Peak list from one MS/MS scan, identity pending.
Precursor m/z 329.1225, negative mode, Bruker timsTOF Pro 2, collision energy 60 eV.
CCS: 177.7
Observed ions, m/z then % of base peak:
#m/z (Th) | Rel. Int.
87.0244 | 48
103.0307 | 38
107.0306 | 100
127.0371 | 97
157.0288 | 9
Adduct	[M-H]-
Formula	C17H16F2N4O
Smiles	CN(CC(=O)NCCc1cc(F)cc(F)c1)c1ccc(C#N)cn1
